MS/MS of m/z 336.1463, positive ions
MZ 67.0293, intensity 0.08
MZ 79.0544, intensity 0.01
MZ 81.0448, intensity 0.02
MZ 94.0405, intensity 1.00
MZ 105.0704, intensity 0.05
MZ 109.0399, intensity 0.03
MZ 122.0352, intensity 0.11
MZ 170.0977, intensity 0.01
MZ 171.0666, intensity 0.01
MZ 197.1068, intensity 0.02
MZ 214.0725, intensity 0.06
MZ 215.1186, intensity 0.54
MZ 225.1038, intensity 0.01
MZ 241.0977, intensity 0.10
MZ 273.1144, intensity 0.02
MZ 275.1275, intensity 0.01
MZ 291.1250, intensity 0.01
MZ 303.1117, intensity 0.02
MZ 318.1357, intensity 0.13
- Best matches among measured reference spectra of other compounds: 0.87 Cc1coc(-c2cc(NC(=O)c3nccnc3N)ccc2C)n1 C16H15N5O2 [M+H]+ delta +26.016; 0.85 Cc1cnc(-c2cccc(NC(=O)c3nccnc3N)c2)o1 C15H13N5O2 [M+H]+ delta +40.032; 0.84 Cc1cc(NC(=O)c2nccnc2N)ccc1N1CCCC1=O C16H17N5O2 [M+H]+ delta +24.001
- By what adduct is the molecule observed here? [M+H]+
- So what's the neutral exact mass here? 335.1382
- Top-ranked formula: C18H17N5O2
- Main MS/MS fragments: 318.1357 C18H16N5O+, 215.1186 C13H15N2O+, 94.0405 C4H4N3+
- Structure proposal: Cc1cccc(Oc2ncccc2NC(=O)c2nccnc2N)c1C
- Which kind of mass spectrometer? Bruker timsTOF Pro 2
- Which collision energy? 40 eV
- CCS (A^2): 182.0
